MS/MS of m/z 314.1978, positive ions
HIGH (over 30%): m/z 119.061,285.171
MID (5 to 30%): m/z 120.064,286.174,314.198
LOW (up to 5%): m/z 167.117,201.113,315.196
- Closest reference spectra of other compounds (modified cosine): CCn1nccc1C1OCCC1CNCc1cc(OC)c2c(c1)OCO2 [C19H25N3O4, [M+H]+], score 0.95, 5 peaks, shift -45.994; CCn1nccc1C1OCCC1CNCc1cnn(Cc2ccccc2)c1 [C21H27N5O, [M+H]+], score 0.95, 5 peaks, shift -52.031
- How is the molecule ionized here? [M+H]+
- Candidate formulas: C17H23N5O (+0.8 ppm), C13H28FNO6 (+1.5 ppm), C14H29F2NO2S (+5.8 ppm), C13H29ClFN3O2 (-8.7 ppm); 18 CHNOPSFCl formulas within 10 ppm
- Deduce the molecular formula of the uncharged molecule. C17H23N5O
- Formula, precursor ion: C17H24N5O+
- Can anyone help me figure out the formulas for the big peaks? 285.171 C16H21N4O+; 167.117 C9H15N2O+; 119.061 C7H7N2+
- Double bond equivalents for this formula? 9
- Functional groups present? secondary amine, nitrile, pyrazole
- Predicted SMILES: Cn1cc(CNCC2CCCOC2c2ccnn2C)cc1C#N
- Instrument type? Bruker timsTOF Pro 2
- Collision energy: 20 eV
- Collision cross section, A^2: 178.6
